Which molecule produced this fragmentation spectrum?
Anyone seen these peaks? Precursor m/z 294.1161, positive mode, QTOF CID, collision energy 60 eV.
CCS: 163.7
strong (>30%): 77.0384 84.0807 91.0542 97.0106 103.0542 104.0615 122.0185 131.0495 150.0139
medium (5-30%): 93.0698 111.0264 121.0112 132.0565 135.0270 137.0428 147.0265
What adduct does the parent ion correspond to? [M+H]+
What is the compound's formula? C15H19NO3S
Translate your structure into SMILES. Cc1ccsc1C1CC1C(=O)N1CCCCC1C(=O)O
